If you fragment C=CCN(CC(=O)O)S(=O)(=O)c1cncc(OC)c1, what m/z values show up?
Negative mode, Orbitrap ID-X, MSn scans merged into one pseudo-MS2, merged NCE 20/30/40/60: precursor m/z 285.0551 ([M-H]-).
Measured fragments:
+++ >30%: 93.022 [C5H3NO-],108.045 [C6H6NO-],172.007 [C6H6NO3S-]
++ 5-30%: 78.035 [C5H4N-],94.030 [C5H4NO-],227.050 [C9H11N2O3S-],285.054 [C11H13N2O5S-]
+ <5%: 63.962 [O2S-]
